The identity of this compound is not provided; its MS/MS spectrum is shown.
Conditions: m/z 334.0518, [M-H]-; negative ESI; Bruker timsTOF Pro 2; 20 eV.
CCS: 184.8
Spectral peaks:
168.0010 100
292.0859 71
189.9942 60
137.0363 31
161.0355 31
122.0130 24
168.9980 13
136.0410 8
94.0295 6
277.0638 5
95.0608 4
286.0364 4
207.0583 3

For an [M-H]- ion, the uncharged species has mass 334.0518 + 1.0073 = 335.0591 Da.
Mass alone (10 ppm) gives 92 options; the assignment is C14H11ClFN5O2, error +1.6 ppm, RDBE 11.
Consistent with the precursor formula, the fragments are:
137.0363 C6H5N2O2-, loss of C8H5ClFN3
95.0608 C5H7N2-, loss of C9H3ClFN3O2
94.0295 C5H4NO-, loss of C9H6ClFN4O
Best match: 2-{[1-(3-chloro-2-fluorophenyl)-1H-1,2,3-triazol-4-yl]formamido}pent-4-ynamide (C14H11ClFN5O2), SMILES N(C(=O)c1cn(-c2cccc(Cl)c2F)nn1)C(CC#C)C(N)=O
